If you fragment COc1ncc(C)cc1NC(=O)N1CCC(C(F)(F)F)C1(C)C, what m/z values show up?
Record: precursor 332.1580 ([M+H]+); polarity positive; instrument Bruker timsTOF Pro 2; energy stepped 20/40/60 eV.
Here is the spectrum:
big peaks:
150.0428 [C7H6N2O2+] 165.0664 [C8H9N2O2+]
mid-size peaks:
105.0452 [C6H5N2+] 332.1586 [C15H21F3N3O2+]
small peaks:
94.0530 [C5H6N2+] 106.0525 [C6H6N2+] 152.0685 [C6H9F3N+] 168.0998 [C7H13F3N+]
